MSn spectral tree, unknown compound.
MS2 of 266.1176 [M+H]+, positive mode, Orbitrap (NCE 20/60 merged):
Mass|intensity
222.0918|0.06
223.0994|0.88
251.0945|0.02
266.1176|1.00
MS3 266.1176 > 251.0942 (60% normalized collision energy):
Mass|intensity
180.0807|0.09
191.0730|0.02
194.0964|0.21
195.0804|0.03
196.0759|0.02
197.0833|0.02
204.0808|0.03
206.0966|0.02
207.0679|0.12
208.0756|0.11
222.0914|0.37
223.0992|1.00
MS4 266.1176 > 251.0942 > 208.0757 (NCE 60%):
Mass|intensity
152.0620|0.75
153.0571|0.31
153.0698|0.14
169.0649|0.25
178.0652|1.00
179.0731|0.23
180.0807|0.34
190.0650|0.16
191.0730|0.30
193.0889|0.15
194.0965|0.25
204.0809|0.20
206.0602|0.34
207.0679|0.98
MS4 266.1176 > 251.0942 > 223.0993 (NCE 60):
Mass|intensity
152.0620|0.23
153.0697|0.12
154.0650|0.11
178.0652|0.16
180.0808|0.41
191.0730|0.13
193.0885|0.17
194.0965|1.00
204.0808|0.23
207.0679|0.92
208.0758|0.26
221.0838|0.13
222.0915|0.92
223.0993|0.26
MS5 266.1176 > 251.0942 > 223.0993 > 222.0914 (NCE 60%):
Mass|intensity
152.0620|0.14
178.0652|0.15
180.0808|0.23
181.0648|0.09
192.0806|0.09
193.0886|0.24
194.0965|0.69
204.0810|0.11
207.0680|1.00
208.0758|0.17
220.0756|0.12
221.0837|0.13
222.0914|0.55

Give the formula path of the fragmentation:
C17H16NO2+ -(CH3)-> C16H13NO2+ -(C2H3O)-> C14H10NO+
C17H16NO2+ -(CH3)-> C16H13NO2+ -(CO)-> C15H13NO+ -(H)-> C15H12NO+
1. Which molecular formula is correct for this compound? C17H15NO2
2. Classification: Quinolines and derivatives / Phenylquinolines
3. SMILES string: COc1ccc2c(-c3ccc(O)c(C)c3)ccnc2c1
